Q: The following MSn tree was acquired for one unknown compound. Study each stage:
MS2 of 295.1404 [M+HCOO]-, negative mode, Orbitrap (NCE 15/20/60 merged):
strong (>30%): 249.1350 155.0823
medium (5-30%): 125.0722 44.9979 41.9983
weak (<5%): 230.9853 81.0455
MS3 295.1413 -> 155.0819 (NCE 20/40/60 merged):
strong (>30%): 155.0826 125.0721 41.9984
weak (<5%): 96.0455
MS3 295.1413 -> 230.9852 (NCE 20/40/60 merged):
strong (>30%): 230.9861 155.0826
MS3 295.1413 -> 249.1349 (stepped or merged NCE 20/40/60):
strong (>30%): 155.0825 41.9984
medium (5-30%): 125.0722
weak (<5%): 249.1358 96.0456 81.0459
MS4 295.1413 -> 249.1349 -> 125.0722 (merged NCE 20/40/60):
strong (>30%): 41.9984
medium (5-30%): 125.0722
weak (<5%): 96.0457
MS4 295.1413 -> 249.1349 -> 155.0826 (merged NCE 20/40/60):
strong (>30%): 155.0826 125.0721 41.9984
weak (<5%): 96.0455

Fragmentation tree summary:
C13H19N4O4- -(C6H8N2O2)-> C7H11N2O2-
C13H19N4O4- -(CH2O2)-> C12H17N4O2- -(C6H8N2O)-> C6H9N2O-
C13H19N4O4- -(CH2O2)-> C12H17N4O2- -(C5H6N2)-> C7H11N2O2-
Write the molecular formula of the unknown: C12H18N4O2. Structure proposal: c1nc(CNC(=O)C23CNCC2COC3)c(C)[nH]1.
